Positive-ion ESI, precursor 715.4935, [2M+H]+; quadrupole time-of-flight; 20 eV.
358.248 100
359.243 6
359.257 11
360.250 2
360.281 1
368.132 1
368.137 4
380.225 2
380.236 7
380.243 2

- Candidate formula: C21H31N3O2
- Precursor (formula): C42H63N6O4+
